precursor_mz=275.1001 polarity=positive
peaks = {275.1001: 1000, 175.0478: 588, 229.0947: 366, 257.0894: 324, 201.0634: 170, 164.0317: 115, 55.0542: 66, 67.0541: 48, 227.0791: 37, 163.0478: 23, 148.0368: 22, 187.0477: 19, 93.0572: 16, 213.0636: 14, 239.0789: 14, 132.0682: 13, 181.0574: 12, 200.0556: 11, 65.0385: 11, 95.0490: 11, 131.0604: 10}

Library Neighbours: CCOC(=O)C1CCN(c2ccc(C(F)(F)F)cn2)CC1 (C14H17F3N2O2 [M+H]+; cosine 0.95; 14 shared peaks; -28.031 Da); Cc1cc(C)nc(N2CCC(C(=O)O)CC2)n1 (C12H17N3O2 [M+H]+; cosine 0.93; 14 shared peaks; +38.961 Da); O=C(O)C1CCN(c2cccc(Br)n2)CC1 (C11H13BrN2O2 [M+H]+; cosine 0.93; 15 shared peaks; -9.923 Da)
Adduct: [M+H]+
Neutral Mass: 274.0929
Formula: C12H13F3N2O2
Fragments: 257.0894 C12H12F3N2O+; 229.0947 C11H12F3N2+; 227.0791 C11H10F3N2+; 201.0634 C9H8F3N2+; 175.0478 C7H6F3N2+; 67.0541 C5H7+; 55.0542 C4H7+
Neutral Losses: H2O (water) to 257.0894; CH2O2 (formic acid (or H2O + CO)) to 229.0947
Groups: carboxylic acid, pyridine, piperidine, trifluoromethyl
Smiles: C(F)(F)(F)c1ccc(N2CCC(C(=O)O)CC2)nc1
Instrument: Orbitrap ID-X
Collision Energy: merged NCE 20/30/45/60
